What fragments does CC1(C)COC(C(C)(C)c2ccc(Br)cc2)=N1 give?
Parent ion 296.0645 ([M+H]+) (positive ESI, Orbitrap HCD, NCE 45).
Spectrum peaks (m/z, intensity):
strong (>30%): 196.9957 [C9H10Br+] 296.0646 [C14H19BrNO+]
medium (5-30%): 55.0539 [C4H7+] 72.0804 [C4H10N+] 73.0644 [C4H9O+] 86.0596 [C4H8NO+] 100.0753 [C5H10NO+] 118.0773 [C9H10+] 168.9645 242.0174 [C10H13BrNO+]
weak (<5%): 46.0285 58.0648 [C3H8N+]
